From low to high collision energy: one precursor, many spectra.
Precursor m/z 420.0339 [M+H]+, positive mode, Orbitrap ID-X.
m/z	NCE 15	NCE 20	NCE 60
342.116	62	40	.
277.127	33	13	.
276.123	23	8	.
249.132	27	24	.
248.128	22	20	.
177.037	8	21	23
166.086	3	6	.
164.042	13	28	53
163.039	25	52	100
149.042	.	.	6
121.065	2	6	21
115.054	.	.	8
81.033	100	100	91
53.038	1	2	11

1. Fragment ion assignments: 81.033 C5H5O+; 53.038 C4H5+
2. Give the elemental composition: C16H18ClNO6S2
3. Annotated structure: COc1ccc(S(=O)(=O)N2CCC(S(=O)(=O)Cc3ccco3)C2)cc1Cl
